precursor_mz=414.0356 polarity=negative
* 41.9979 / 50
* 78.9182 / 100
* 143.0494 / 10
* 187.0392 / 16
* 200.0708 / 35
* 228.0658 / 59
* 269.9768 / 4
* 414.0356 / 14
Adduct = [M-H]-
Formula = C20H18BrNO4
Diagnostic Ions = 78.9182 = bromide; 41.9979 = cyanate
Rdbe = 12
Smiles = O(C)c1ccc(Br)c(C(=O)NCC(O)c2ccc(-c3ccco3)cc2)c1
Instrument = Orbitrap ID-X
Collision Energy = 20% (normalized)
